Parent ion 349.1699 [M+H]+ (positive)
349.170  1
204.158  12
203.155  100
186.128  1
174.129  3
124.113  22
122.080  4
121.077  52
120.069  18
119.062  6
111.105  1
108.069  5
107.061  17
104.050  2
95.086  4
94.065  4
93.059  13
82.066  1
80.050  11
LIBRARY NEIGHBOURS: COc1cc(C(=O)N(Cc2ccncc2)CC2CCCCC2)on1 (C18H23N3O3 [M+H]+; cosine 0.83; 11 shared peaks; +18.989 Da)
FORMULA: C17H24N4O2S
FRAGMENTS: 203.155 C13H19N2+; 124.113 C8H14N+; 121.077 C7H9N2+
GROUPS: sulfonamide, pyridine, pyrazole
SMILES: Cn1cc(S(=O)(=O)N(Cc2ccncc2)CC2CCCCC2)cn1
INSTRUMENT: Bruker timsTOF Pro 2
COLLISION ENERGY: 40 eV
CCS: 190.0
